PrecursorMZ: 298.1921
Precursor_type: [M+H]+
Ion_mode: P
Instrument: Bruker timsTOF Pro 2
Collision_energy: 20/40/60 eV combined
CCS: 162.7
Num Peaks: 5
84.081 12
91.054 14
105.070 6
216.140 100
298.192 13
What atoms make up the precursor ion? C18H24N3O+
Annotate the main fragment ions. 216.140 C14H18NO+, 91.054 C7H7+, 84.081 C5H10N+
What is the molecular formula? C18H23N3O
Double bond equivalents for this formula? 9
Groups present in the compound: amide; benzene ring; pyrrolidine; imidazole
Any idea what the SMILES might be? Cc1nccn1CC1CCCN1C(=O)CCc1ccccc1
